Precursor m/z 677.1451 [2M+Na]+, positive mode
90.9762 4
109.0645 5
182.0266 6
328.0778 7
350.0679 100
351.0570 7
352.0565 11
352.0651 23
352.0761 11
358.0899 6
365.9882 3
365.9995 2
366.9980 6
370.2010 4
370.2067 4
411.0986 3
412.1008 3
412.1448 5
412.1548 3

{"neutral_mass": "327.0775", "formula": "C17H14ClN3O2", "smiles": "Cc1nnc(-c2ccc(NC(=O)c3cccc(Cl)c3C)cc2)o1", "name": "3-chloro-2-methyl-N-[4-(5-methyl-1,3,4-oxadiazol-2-yl)phenyl]benzamide", "instrument": "Bruker timsTOF Pro 2", "collision_energy": "40 eV", "ccs": "258.8"}
